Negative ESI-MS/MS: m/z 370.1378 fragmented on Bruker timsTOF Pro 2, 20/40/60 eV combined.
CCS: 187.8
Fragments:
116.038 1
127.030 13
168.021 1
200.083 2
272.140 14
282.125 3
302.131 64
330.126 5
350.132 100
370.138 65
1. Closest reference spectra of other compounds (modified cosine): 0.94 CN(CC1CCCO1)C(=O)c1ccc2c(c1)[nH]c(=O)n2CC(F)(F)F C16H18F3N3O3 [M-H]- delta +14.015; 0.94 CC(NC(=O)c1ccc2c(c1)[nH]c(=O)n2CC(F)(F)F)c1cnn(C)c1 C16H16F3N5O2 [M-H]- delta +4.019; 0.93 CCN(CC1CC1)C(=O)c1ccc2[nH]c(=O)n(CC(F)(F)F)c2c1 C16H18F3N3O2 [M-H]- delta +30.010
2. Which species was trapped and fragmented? [M-H]-
3. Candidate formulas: C14H24ClF6NO (0.0 ppm), C11H21F3N7O2P (+1.2 ppm), C17H20F3N3O3 (-1.6 ppm), C14H29NO6S2 (+3.9 ppm), C13H30N3O3PS2 (-4.2 ppm); 82 CHNOPSFCl formulas within 10 ppm
4. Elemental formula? C17H20F3N3O3
5. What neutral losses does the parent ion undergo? FH (hydrogen fluoride) to 350.132
6. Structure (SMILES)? CCN(CC1CCOC1)C(=O)c1ccc2c(c1)[nH]c(=O)n2CC(F)(F)F
7. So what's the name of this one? N-ethyl-2-oxo-N-[(oxolan-3-yl)methyl]-1-(2,2,2-trifluoroethyl)-2,3-dihydro-1H-1,3-benzodiazole-5-carboxamide
